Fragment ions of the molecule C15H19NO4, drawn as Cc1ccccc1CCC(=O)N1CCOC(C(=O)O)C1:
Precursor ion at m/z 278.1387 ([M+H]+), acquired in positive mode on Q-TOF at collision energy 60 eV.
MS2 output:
M/Z,RA,Ion
77.039,32.9,C6H5+
79.055,13.9,C6H7+
91.055,28.2,C7H7+
103.055,29.0,C8H7+
104.063,11.6,C8H8+
105.071,100.0,C8H9+
117.070,18.3,C9H9+
119.086,9.1,C9H11+
